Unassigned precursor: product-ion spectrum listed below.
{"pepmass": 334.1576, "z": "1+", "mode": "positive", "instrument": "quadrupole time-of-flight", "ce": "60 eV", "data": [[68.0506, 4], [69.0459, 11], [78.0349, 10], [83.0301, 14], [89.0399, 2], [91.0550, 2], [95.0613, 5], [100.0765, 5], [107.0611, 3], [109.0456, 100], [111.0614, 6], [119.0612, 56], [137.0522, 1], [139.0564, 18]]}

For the [M+H]+ case the neutral comes to 334.1576 - 1.0073 = 333.1503 Da.
The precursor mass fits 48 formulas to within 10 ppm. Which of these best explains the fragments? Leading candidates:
C14H21F2N3O4 +0.9 ppm, 100%
C10H20FN9OS +2.3 ppm, 100%
C8H22F2N7O3P +4.0 ppm, 100%
C17H20FN3O3 +4.4 ppm, 100%
C12H18F3N7O -6.5 ppm, 100%
Same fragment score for C17H20FN3O3 and C14H21F2N3O4; reported formula C17H20FN3O3 (error +4.4 ppm, RDBE 9).
Explained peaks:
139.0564 C8H8FO+, loss of C9H13N3O2
111.0614 C7H8F+, loss of C10H13N3O3
109.0456 C7H6F+, loss of C10H15N3O3; fluorobenzyl
100.0765 C5H10NO+, loss of C12H11FN2O2
83.0301 C5H4F+, loss of C12H17N3O3
69.0459 C3H5N2+, loss of C14H16FNO3
68.0506 C4H6N+, loss of C13H15FN2O3
Likely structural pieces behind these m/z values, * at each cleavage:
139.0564 *Cc1cc(F)ccc1OC
111.0614 *Cc1cc(F)ccc1*
109.0456 *Cc1cc(F)ccc1*
100.0765 *C1CC(OC)CN1*
The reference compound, COc1ccc(F)cc1CC(=O)N1CC(OC)CC1c1ncc[nH]1, has the formula C17H20FN3O3.
